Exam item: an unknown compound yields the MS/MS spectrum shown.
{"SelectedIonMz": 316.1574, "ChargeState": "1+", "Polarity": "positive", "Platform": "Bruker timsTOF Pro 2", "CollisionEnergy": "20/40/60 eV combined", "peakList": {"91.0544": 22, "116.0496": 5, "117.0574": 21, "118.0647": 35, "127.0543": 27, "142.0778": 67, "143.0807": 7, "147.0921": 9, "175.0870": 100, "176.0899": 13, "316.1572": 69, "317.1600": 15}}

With [M+H]+ as the ion type, we get M = 316.1574 - 1.0073 = 315.1501.
34 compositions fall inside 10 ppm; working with C16H18FN5O (+1.9 ppm; RDBE 10).
Annotated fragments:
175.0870 C10H11N2O+, loss of C6H8FN3
147.0921 C9H11N2+, loss of C7H8FN3O
142.0778 C6H9FN3+, loss of C10H10N2O
118.0647 C8H8N+, loss of C8H11FN4O
116.0496 C8H6N+, loss of C8H13FN4O
Matched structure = (4R,5S)-4-[(6-ethyl-5-fluoropyrimidin-4-yl)amino]-1-methyl-5-(pyridin-3-yl)pyrrolidin-2-one, C16H18FN5O, CCc1ncnc(NC2CC(=O)N(C)C2c2cccnc2)c1F
Closely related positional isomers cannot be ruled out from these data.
